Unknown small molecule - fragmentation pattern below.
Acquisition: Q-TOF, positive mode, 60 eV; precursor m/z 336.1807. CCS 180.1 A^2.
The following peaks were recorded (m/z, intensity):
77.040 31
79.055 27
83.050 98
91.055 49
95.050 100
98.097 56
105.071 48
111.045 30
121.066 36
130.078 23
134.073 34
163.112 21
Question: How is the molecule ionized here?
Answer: [M+H]+
Question: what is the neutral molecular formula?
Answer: C18H25NO5
Question: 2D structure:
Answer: Cc1ccc(C2CC(C)CCN2C(=O)C2=CC(O)C(O)C(O)C2)o1
